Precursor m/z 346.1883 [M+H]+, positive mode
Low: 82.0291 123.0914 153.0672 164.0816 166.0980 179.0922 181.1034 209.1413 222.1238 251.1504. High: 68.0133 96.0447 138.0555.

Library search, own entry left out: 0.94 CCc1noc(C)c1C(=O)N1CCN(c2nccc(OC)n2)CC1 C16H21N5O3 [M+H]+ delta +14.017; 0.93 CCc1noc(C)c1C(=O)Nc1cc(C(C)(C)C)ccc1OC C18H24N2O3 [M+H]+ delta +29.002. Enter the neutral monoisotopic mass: 345.1801. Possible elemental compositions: C15H28N3O4P (-2.1 ppm), C17H23N5O3 (+2.7 ppm), C13H29ClFN3O4 (-5.9 ppm), C14H27N5O3S (-7.1 ppm), C22H23N3O (-8.9 ppm); 37 CHNOPSFCl formulas within 10 ppm. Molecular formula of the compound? C17H23N5O3. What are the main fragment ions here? 209.1413 C10H17N4O+; 138.0555 C7H8NO2+; 96.0447 C5H6NO+; 82.0291 C4H4NO+; 68.0133 C3H2NO+. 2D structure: CCOc1ccnc(N2CCN(C(=O)c3c(CC)noc3C)CC2)n1. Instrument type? Bruker timsTOF Pro 2. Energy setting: 40 eV. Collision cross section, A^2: 183.4.
